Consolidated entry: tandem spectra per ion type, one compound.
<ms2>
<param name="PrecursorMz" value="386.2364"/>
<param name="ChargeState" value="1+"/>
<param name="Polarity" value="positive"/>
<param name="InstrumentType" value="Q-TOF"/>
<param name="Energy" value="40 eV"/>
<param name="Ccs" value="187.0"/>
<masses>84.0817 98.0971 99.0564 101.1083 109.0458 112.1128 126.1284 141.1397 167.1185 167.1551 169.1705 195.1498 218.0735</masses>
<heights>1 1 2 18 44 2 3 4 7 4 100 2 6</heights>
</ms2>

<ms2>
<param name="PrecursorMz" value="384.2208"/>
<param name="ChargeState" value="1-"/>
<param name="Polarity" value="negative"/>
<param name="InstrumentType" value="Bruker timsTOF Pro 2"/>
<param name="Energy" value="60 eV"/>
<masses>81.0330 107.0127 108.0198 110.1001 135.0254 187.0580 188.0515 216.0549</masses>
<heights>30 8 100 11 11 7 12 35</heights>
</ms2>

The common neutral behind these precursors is 385.2291 from 386.2364 as [M+H]+; 385.2281 from 384.2208 as [M-H]-.
Write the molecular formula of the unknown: C21H28FN5O
Dominant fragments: from the [M+H]+ precursor, 218.0735 C11H9FN3O+; 169.1705 C10H21N2+; 167.1185 C9H15N2O+; 109.0458 C7H6F+; 101.1083 C5H13N2+
Connectivity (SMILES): O=C(Nc1ccnn1Cc1ccc(F)cc1)N1CCCN(C2CCCC2)CC1
